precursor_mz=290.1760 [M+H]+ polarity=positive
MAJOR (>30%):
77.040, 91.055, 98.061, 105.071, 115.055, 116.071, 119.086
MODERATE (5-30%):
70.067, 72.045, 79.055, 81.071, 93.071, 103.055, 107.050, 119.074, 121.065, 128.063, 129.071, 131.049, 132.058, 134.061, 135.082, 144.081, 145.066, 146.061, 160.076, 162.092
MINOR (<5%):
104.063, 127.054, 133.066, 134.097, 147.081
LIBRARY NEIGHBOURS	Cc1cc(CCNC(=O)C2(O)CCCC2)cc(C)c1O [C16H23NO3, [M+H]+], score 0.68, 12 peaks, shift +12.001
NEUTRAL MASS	289.1678
FORMULA	C17H23NO3
RDBE	7
SMILES	Cc1ccc2c(c1)CN(C(=O)C(C)OCC1CC1)CCO2
INSTRUMENT	Bruker timsTOF Pro 2
COLLISION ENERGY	60 eV
CCS	166.9
